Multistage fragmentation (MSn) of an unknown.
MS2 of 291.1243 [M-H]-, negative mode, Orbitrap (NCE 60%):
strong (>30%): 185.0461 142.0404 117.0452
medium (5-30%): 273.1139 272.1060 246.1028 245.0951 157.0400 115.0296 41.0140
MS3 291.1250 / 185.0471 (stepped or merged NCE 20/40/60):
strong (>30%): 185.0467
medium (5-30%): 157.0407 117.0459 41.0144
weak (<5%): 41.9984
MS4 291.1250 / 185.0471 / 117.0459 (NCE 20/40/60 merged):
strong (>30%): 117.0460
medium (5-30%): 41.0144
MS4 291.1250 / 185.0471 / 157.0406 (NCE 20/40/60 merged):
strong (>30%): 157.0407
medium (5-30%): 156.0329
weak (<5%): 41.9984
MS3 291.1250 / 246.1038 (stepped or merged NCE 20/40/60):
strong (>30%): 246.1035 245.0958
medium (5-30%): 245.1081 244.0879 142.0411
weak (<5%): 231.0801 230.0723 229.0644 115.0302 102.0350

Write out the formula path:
C17H15N4O-, minus C8H10 gives C9H5N4O-, minus N2 gives C9H5N2O-
C17H15N4O-, minus CH3NO gives C16H12N3-
{"formula": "C17H16N4O", "smiles": "Cc1cc(C)cc(C(=O)Nc2ccccc2-c2ncn[nH]2)c1"}
